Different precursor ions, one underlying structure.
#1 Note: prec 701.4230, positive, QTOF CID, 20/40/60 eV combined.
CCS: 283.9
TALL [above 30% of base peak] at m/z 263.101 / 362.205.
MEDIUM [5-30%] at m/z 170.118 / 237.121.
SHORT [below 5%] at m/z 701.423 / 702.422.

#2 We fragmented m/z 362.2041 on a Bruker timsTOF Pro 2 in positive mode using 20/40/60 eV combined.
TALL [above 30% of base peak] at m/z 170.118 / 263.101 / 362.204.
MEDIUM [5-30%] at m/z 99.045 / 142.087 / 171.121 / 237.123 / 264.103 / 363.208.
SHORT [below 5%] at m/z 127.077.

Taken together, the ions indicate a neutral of 339.2169 from 701.4230 as [2M+Na]+; 339.2149 from 362.2041 as [M+Na]+.
formula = C17H29N3O4
fragments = from the [M+Na]+ precursor, 263.101 C11H16N2NaO4+; 237.123 C12H17N2O3+; 170.118 C9H16NO2+; 142.087 C7H12NO2+; 99.045 C5H7O2+
smiles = N(C(=O)CN1CCCC(C(=O)OCC)C1)C(=O)NC1CCCCC1
